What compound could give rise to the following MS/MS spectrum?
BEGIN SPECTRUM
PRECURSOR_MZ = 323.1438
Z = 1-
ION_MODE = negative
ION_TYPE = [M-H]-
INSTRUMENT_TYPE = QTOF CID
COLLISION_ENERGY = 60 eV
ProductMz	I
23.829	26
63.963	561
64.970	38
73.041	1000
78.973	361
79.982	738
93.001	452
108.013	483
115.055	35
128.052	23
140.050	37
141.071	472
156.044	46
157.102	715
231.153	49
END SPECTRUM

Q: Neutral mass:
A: 324.1508
Q: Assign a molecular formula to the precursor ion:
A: C16H23N2O3S-
Q: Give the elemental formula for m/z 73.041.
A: C2H5N2O-
Q: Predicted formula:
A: C16H24N2O3S
Q: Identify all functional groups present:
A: amide; sulfonamide; benzene ring
Q: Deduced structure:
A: CCS(=O)(=O)NCC(=O)NC1CC(C(C)C)c2ccccc21
